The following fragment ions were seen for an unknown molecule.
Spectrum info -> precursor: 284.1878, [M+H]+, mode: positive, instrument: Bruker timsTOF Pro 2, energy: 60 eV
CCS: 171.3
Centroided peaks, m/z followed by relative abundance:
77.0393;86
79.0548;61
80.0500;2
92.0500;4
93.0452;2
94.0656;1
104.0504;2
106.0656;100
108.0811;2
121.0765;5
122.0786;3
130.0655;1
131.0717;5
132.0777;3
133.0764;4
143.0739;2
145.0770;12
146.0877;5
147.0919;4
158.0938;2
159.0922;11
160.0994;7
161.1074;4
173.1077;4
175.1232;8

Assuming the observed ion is [M+H]+, M is 284.1878 - 1.0073 = 283.1805 Da.
Even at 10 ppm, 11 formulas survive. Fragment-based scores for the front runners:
C13H22FN5O -1.1 ppm, 86%
C16H21N5 +2.9 ppm, 95%
C15H26ClN3 -3.5 ppm, 78%
C15H25NO4 +7.6 ppm, 77%
C13H25N5S -9.0 ppm, 87%
The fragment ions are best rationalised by C16H21N5 (delta +2.9 ppm, RDBE 9).
Major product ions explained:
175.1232 C11H15N2+, loss of C5H7N3
160.0994 C10H12N2+, loss of C6H10N3
159.0922 C10H11N2+, loss of C6H11N3
145.0770 C9H9N2+, loss of C7H13N3
121.0765 C7H9N2+, loss of C9H13N3
106.0656 C7H8N+, loss of C9H14N4
77.0393 C6H5+, loss of C10H17N5
Fragment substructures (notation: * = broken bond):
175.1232 *Cc1ccc(C)nc1N1CCCC1
160.0994 *c1ccc(C)nc1N1CCCC1
159.0922 *c1ccc(C)nc1N1CCCC1
145.0770 *c1ccc(*)c(N2CCCC2)n1
ID: Cc1ccnc(NCc2ccc(C)nc2N2CCCC2)n1  FORMULA: C16H21N5
